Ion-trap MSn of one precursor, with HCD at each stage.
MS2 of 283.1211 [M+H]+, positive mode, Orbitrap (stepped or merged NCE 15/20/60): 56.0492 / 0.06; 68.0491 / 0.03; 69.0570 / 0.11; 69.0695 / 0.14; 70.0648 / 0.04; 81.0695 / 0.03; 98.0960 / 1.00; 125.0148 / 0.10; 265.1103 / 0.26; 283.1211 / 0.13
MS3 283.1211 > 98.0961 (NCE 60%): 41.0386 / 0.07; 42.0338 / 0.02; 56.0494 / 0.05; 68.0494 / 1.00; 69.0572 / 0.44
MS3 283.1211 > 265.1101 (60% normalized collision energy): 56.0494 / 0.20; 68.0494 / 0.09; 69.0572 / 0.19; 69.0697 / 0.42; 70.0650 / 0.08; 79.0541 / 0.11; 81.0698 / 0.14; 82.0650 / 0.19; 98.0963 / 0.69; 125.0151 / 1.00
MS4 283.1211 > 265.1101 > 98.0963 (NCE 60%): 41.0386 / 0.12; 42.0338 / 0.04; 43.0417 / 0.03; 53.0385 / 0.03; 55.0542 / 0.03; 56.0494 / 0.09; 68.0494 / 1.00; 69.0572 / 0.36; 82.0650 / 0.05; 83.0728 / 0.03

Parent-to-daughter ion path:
C14H20ClN2O2+ -(C8H8ClNO2)-> C6H12N+
C14H20ClN2O2+ -(H2O)-> C14H18ClN2O+ -(C8H6ClNO)-> C6H12N+
Which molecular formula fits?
C14H19ClN2O2
Annotated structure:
CCC1(O)CCN(C(=O)NCc2cccc(Cl)c2)C1
